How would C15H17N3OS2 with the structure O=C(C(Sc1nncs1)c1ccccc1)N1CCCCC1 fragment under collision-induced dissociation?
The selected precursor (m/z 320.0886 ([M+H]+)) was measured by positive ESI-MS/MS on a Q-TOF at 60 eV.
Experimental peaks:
strong (>30%): 174.1284 [C12H16N+] 91.0552 [C7H7+]
medium (5-30%): 106.0659 [C7H8N+] 118.0662 [C8H8N+] 145.1022 84.0817 [C5H10N+]
CCS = 168.1
